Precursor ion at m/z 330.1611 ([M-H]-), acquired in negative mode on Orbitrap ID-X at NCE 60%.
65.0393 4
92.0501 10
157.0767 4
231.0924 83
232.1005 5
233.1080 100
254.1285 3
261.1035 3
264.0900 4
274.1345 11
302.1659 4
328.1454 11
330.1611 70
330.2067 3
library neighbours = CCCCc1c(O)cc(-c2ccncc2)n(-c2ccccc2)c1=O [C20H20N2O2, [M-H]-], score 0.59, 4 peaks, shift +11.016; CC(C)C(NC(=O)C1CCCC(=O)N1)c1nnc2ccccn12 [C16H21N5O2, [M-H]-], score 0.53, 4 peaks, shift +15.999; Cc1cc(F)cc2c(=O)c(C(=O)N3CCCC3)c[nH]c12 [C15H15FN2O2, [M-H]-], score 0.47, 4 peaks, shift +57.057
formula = C21H21N3O
smiles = Cc1ccc2nc(C(=O)N3CCCC3)cc(Nc3ccccc3)c2c1
